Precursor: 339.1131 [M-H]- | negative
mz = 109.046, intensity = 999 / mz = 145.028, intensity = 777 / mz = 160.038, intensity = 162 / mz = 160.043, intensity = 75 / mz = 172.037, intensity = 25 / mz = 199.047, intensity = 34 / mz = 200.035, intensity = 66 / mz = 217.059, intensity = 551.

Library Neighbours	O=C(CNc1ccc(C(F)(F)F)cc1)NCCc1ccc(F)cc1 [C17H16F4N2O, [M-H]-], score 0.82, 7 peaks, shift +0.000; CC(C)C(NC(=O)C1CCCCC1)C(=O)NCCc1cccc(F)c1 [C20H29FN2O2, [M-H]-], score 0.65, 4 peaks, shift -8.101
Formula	C17H16F4N2O
Fragments	160.038 C7H5F3N-, 145.028 C7H4F3-, 109.046 C7H6F-
Groups	amide; aniline nitrogen; benzene ring; trifluoromethyl; aryl fluoride
Smiles	O=C(CNc1cccc(C(F)(F)F)c1)NCCc1ccc(F)cc1
Instrument	Bruker timsTOF Pro 2
Collision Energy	40 eV
Ccs	181.4
